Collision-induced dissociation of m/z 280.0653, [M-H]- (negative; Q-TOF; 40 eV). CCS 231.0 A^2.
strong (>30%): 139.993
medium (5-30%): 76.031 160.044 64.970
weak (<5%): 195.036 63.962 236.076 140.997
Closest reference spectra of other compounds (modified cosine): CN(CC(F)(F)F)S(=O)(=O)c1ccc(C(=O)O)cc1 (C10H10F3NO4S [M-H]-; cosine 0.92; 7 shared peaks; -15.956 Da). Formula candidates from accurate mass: C13H15NO4S (+1.4 ppm), C14H8FN5O (+4.6 ppm), C8H15F4NO3S (+6.0 ppm), C11H18ClFNO2P (-7.8 ppm), C6H15F3N3O4P (-9.4 ppm); 31 CHNOPSFCl formulas within 10 ppm. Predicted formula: C13H15NO4S. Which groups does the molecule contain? carboxylic acid; sulfonamide; benzene ring. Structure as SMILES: C=CCN(CC=C)S(=O)(=O)c1ccc(C(=O)O)cc1.
